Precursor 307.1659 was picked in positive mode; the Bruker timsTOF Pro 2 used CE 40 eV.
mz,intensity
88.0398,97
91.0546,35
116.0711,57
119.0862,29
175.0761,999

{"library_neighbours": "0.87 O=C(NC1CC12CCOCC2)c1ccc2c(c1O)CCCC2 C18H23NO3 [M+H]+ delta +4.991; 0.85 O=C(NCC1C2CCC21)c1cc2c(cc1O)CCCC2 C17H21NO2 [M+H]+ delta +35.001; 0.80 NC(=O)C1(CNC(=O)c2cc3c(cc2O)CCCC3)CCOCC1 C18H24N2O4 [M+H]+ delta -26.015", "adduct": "[M+H]+", "candidate_formulas": "C13H23FN2O5 (-1.6 ppm), C16H22N2O4 (+2.2 ppm), C14H27O5P (-3.2 ppm), C16H25ClF2O (+7.9 ppm), C7H21F3N8S (+7.9 ppm); 24 CHNOPSFCl formulas within 10 ppm", "formula": "C16H22N2O4", "fragments": "175.0761 C11H11O2+, 116.0711 C5H10NO2+, 91.0546 C7H7+, 88.0398 C3H6NO2+", "diagnostic_ions": "91.0546 = benzyl/tropylium", "groups": "amide; phenol; carbamate; benzene ring", "smiles": "CCOC(=O)NCCNC(=O)c1cc2c(cc1O)CCCC2"}
